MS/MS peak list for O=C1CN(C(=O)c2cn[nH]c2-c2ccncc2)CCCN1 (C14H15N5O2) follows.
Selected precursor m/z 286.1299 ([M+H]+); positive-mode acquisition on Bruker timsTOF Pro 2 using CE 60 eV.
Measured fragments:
172.051	63	C9H6N3O+
146.070	3
145.052	31	C7H5N4+
144.051	10
129.045	5	C8H5N2+
120.045	2
116.050	100
105.045	29	C6H5N2+
91.050	4
89.039	61
79.042	5	C5H5N+
78.034	8	C5H4N+
